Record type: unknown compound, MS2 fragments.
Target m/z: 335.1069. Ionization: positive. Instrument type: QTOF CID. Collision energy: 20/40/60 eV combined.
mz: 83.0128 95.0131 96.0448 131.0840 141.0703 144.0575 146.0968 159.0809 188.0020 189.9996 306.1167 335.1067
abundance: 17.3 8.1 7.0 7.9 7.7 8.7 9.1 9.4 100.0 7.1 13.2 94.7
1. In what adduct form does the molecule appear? [M+H]+
2. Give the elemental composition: C16H18N2O4S
3. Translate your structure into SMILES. CCc1cccc2c1N(C(=O)c1coc(S(=O)(=O)NC)c1)CC2
